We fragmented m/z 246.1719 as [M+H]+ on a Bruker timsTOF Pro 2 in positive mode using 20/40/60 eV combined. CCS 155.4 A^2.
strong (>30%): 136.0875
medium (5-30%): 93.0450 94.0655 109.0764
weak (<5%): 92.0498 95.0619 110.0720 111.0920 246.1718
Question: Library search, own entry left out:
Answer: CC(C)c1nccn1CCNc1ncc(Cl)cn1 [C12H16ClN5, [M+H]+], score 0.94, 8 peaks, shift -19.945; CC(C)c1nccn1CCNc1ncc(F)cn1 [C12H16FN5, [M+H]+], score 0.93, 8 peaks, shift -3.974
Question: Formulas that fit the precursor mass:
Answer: C13H19N5 (+2.4 ppm), C12H24ClN3 (-5.1 ppm), C12H23NO4 (+7.8 ppm); 4 CHNOPSFCl formulas within 10 ppm
Question: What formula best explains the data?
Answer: C13H19N5
Question: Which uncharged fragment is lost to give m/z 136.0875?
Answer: C6H10N2
Question: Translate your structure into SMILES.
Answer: Cc1cnc(NCCn2ccnc2C(C)C)nc1
